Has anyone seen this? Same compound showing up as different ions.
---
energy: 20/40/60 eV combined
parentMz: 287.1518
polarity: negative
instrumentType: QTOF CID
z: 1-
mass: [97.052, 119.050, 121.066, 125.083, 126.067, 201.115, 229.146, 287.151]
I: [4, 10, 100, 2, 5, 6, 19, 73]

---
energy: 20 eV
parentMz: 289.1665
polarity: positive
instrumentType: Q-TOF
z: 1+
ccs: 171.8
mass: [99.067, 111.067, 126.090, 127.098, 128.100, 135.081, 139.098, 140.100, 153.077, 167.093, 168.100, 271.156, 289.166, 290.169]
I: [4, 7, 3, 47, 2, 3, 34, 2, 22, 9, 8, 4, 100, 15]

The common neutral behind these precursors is 288.1591 from 287.1518 as [M-H]-, 288.1592 from 289.1665 as [M+H]+.
FORMULA	C15H20N4O2
FRAGMENTS	from the [M+H]+ precursor, 167.093 C7H11N4O+; 153.077 C6H9N4O+; 139.098 C6H11N4+; 127.098 C5H11N4+; 111.067 C4H7N4+
SMILES	CCn1nc(C)nc1NC(=O)COc1ccc(C)c(C)c1
